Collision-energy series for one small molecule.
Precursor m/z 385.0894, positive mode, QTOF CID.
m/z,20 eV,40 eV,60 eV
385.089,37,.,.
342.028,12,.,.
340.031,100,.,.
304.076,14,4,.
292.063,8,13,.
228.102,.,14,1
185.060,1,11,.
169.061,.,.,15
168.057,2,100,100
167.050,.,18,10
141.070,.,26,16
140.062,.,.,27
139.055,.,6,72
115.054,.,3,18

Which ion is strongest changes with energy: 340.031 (C14H14NO5S2+) at the low end, 168.057 (C12H8O+) at the high end.
{"adduct": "[M+H]+", "fragments": "340.031 C14H14NO5S2+, 168.057 C12H8O+, 167.050 C12H7O+, 141.070 C11H9+, 139.055 C11H7+", "formula": "C16H20N2O5S2", "smiles": "CN(C)S(=O)(=O)c1ccc(Oc2ccc(S(=O)(=O)N(C)C)cc2)cc1"}
